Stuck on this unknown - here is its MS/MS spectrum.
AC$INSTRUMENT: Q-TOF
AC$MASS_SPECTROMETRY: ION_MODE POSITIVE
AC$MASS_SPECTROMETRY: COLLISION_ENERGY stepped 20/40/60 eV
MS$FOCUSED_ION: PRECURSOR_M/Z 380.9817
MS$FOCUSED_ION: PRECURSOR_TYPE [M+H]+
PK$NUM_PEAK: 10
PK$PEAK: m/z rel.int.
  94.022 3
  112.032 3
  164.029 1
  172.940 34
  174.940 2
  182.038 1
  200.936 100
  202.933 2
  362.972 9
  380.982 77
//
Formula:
C14H10BrFN4OS
Structure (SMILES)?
Cn1cc(-c2csc(NC(=O)c3cc(F)ccc3Br)n2)cn1
